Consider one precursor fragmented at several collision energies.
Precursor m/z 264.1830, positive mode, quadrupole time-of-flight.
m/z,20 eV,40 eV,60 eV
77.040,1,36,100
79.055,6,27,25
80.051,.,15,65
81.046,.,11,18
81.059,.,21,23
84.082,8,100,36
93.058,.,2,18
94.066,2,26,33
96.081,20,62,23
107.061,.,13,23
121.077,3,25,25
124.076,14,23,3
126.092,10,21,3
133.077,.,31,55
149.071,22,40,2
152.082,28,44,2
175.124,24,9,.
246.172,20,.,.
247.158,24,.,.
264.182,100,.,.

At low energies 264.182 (C13H22N5O+) dominates the spectrum; 77.040 (C6H5+) does so at high energies.
Adduct	[M+H]+
Formula	C13H21N5O
Smiles	CCc1c(C(=O)N2CC3CCC3(N)C2)nnn1CC
